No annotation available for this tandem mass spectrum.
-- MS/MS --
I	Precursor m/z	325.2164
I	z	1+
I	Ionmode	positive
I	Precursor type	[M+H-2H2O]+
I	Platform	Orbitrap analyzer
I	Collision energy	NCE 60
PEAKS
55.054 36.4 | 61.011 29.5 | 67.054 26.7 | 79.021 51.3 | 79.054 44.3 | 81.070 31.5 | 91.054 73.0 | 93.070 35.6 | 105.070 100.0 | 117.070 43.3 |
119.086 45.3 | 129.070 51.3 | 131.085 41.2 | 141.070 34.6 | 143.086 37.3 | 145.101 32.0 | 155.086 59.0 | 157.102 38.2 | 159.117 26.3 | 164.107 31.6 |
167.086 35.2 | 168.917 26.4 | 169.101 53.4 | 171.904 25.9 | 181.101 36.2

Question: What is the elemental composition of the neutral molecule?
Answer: C22H32O4
Question: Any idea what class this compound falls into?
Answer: Lipids and lipid-like molecules > Fatty Acyls > Eicosanoids
Question: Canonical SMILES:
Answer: CC#CCC(C)C(O)C=CC1C(O)CC2CC(=CCCCC(=O)O)CC21
Question: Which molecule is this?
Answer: Iloprost
